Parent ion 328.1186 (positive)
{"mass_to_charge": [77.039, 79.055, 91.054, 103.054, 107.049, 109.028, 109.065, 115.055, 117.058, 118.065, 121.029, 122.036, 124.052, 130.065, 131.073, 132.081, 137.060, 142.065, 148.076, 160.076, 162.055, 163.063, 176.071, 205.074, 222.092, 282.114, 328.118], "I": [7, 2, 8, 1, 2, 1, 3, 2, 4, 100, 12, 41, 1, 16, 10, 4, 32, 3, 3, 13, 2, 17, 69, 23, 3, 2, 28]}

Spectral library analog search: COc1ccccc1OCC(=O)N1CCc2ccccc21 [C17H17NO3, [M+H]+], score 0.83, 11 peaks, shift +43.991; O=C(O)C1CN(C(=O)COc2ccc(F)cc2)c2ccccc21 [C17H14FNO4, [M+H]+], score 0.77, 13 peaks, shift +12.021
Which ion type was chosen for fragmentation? [M+H]+
Formula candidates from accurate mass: C11H17N7O3S (-0.1 ppm), C18H17NO5 (+2.0 ppm), C13H18ClF4N3 (-3.7 ppm); 52 CHNOPSFCl formulas within 10 ppm
Molecular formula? C18H17NO5
Diagnostic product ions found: 91.054 = benzyl/tropylium; 77.039 = phenyl
Annotation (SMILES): COc1ccccc1OCC(=O)N1CC(C(=O)O)c2ccccc21
MS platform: Bruker timsTOF Pro 2
Collision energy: 20/40/60 eV combined
CCS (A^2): 174.1
